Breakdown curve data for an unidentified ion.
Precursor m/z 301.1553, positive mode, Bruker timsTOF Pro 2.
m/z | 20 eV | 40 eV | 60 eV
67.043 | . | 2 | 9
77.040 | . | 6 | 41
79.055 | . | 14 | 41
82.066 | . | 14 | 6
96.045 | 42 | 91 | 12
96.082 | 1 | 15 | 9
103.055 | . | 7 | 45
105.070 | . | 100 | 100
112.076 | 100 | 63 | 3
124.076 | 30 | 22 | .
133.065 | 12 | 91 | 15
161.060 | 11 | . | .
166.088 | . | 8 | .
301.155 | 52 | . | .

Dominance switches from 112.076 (C6H10NO+) to 105.070 (C8H9+) across the collision energy range.
ADDUCT	[M+H]+
FRAGMENTS	161.060 C10H9O2+, 133.065 C9H9O+, 124.076 C7H10NO+, 112.076 C6H10NO+, 105.070 C8H9+, 103.055 C8H7+, 96.082 C6H10N+, 96.045 C5H6NO+
FORMULA	C17H20N2O3
SMILES	CCc1noc(C)c1CNC(=O)C1COc2ccccc2C1
